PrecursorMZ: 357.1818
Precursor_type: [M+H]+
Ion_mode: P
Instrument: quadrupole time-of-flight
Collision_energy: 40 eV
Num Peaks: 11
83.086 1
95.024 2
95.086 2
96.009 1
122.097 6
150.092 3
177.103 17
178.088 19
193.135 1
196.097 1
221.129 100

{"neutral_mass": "356.1736", "fragments": "221.129 C12H17N2O2+; 178.088 C10H12NO2+; 177.103 C10H13N2O+", "formula": "C20H24N2O4", "rdbe": "10", "name": "4-(2-cyclohexyl-1,3-oxazole-4-carbonyl)-8-methoxy-2,3,4,5-tetrahydro-1,4-benzoxazepine", "smiles": "COc1ccc2c(c1)OCCN(C(=O)c1coc(C3CCCCC3)n1)C2"}
